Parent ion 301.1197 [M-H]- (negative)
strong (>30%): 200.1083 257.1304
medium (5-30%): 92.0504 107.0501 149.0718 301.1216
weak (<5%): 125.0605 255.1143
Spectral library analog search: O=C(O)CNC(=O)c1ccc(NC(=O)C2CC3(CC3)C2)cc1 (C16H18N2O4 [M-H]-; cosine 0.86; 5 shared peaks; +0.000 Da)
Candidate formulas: C8H20ClFN6O3 (+0.1 ppm), C16H18N2O4 (+1.1 ppm), C12H22F3O3P (+3.7 ppm), C12H25F2O2PS (-3.7 ppm); 21 CHNOPSFCl formulas within 5 ppm
Molecular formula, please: C16H18N2O4
Precursor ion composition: C16H17N2O4-
Fragment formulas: 257.1304 C15H17N2O2-; 200.1083 C13H14NO-; 149.0718 C8H9N2O-; 107.0501 C7H7O-; 92.0504 C6H6N-
Can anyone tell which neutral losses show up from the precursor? CO2 (carbon dioxide) to 257.1304
Elucidated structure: O=C(O)CNC(=O)c1ccc(NC(=O)CC2C=CCC2)cc1
Instrument: Orbitrap ID-X
CE: NCE 30
